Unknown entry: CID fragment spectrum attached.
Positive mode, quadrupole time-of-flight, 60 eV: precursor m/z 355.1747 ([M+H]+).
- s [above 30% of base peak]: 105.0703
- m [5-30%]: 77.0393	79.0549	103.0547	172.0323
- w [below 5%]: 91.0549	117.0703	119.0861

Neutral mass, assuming [M+H]+: 355.1747 - 1.0073 = 354.1674 Da.
Accurate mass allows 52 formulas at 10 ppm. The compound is C17H21F3N4O (+1.9 ppm, 8 rings plus double bonds).
Assigned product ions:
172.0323 C6H4F2N3O+, loss of C11H18FN
105.0703 C8H9+, loss of C9H13F3N4O
103.0547 C8H7+, loss of C9H15F3N4O
Fragment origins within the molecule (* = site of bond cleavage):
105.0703 *Cc1ccccc1C*
103.0547 *Cc1ccccc1C*
The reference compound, CC(C)Cc1ccccc1CNC(=O)Nc1cn(C)nc1C(F)(F)F, has the formula C17H21F3N4O.
